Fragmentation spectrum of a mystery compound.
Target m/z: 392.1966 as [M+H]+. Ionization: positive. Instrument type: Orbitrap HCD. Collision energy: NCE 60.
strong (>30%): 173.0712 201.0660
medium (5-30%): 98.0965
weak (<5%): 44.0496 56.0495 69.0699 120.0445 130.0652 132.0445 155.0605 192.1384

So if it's [M+H]+, the molecule itself is 392.1966 - 1.0073 = 391.1893 Da.
Got 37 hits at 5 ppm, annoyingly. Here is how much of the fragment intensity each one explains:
C23H25N3O3 -0.7 ppm, 100%
C18H26ClN7O +1.5 ppm, 100%
C17H26N7O2P +2.0 ppm, 100%
Candidate C23H25N3O3 preferred (-0.7 ppm, RDBE 13); candidates such as C18H26ClN7O achieve the same coverage only with more heteroatom kinds.
The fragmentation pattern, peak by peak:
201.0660 C11H9N2O2+, loss of C12H17NO
173.0712 C10H9N2O+, loss of C13H17NO2
130.0652 C9H8N+, loss of C14H18N2O3
98.0965 C6H12N+, loss of C17H14N2O3
Q: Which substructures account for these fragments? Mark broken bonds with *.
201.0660 *C(=O)CCc1nc2ccccc2c(=O)[nH]1
173.0712 *CCc1nc2ccccc2c(=O)[nH]1
98.0965 *CC1CCN(*)CC1
Identity: 2-{3-oxo-3-[4-(phenoxymethyl)piperidin-1-yl]propyl}-3,4-dihydroquinazolin-4-one, C23H25N3O3, structure c1ccc(OCC2CCN(C(=O)CCc3nc4ccccc4c(=O)[nH]3)CC2)cc1.
